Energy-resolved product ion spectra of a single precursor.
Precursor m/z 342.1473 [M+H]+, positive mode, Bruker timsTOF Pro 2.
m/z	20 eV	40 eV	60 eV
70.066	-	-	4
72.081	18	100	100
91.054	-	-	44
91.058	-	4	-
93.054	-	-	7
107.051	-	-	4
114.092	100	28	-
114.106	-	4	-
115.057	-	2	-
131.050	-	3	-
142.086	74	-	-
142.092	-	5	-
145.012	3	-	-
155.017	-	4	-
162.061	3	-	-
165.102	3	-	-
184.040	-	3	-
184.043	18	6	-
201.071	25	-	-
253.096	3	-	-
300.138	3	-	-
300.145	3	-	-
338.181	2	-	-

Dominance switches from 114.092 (C6H12NO+) to 72.081 (C4H10N+) across the collision energy range.
Which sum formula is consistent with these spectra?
C15H23N3O4S
Structure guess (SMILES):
CNS(=O)(=O)c1cccc(CNC(=O)C(NC(C)=O)C(C)C)c1
Compound:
2-acetamido-3-methyl-N-{[3-(methylsulfamoyl)phenyl]methyl}butanamide
